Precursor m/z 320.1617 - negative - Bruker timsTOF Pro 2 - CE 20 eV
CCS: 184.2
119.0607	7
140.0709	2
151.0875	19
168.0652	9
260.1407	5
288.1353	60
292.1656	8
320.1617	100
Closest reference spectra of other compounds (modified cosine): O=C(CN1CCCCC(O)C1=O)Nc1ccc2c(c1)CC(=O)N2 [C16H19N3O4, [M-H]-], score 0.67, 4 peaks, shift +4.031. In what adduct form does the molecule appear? [M-H]-. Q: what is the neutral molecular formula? C16H23N3O4. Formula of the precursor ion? C16H22N3O4-. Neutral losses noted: CH4O (methanol) to 288.1353. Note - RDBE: 7. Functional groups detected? amide, lactam, alcohol, methoxy, pyridine. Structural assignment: O=C(CN1CCCCC(O)C1=O)Nc1cc(CCOC)ccn1.
